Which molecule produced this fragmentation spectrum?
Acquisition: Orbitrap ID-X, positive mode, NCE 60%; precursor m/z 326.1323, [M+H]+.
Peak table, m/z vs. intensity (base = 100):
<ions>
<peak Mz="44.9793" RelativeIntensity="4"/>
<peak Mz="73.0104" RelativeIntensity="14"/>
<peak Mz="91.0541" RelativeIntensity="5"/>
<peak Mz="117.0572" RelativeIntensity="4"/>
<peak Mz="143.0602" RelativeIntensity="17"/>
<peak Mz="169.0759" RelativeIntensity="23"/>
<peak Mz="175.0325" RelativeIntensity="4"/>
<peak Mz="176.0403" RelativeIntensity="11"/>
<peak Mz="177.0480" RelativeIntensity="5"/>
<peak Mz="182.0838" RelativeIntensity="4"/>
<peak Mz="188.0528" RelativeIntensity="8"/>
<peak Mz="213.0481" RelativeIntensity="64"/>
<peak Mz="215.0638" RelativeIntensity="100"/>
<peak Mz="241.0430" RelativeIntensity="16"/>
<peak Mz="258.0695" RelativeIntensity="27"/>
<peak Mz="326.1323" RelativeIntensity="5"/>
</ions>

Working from [M+H]+: M = 326.1323 - 1.0073 = 325.1250 Da.
With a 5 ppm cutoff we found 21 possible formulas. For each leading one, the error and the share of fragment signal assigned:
C18H19N3OS +0.4 ppm, 100%
C10H15N9O4 +1.0 ppm, 85%
C8H17F2N9OS +1.7 ppm, 100%
Parsimony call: C18H19N3OS (+0.4 ppm, RDBE 11) beats C8H17F2N9OS, which covers the fragments equally but needs more heteroatom kinds.
Fragment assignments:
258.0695 C13H12N3OS+, loss of C5H8
241.0430 C13H9N2OS+, loss of C5H11N
215.0638 C12H11N2S+, loss of C6H9NO
213.0481 C12H9N2S+, loss of C6H11NO
The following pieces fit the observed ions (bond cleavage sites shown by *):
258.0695 *NC(=O)c1sc2nc(-c3ccccc3)cn2c1C
241.0430 *C(=O)c1sc2nc(-c3ccccc3)cn2c1C
215.0638 *c1sc2nc(-c3ccccc3)cn2c1C
213.0481 *c1sc2nc(-c3ccccc3)cn2c1C
This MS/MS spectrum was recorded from Cc1c(C(=O)NC2CCCC2)sc2nc(-c3ccccc3)cn12, which has the formula C18H19N3OS.
